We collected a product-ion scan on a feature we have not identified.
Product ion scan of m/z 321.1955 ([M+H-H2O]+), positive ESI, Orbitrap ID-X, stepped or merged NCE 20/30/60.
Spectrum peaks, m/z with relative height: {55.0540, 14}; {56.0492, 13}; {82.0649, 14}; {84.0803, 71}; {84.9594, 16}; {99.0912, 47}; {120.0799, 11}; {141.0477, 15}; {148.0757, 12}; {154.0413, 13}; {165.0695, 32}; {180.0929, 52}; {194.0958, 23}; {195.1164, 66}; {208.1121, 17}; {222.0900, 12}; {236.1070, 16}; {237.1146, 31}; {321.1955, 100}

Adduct [M+H-H2O]+ -> M = 321.1955 + 17.0033 = 338.1988 Da
Of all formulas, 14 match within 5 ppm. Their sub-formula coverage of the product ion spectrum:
C13H30N4O4S 0.0 ppm, 82%
C11H24F2N8O2 -0.7 ppm, 71%
C21H26N2O2 -1.9 ppm, 93%
We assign C21H26N2O2, which fits the MS/MS peaks best (-1.9 ppm; RDBE = 10).
Peak-by-peak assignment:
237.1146 C16H15NO+, loss of C5H10N
236.1070 C16H14NO+, loss of piperidine (C5H11N)
208.1121 C15H14N+, loss of C6H11NO
195.1164 C15H15+, loss of C6H10N2O
194.0958 C14H12N+, loss of C7H13NO
180.0929 C14H12+, loss of C7H13N2O
165.0695 C13H9+, loss of C8H16N2O
99.0912 C5H11N2+, loss of C16H14O
84.0803 C5H10N+, loss of C16H15NO; tetrahydropyridinium (piperidine type)
Fragment-to-structure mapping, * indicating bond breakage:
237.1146 *NC(=O)C(*)(c1cccc(C)c1)c1cccc(C)c1
236.1070 *NC(=O)C(*)(c1cccc(C)c1)c1cccc(C)c1
195.1164 *C(*)(c1cccc(C)c1)c1cccc(C)c1
99.0912 *NN1CCCCC1
The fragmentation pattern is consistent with Cc1cccc(C(O)(C(=O)NN2CCCCC2)c2cccc(C)c2)c1, formula C21H26N2O2.
Into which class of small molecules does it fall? Benzene and substituted derivatives / Diphenylmethanes
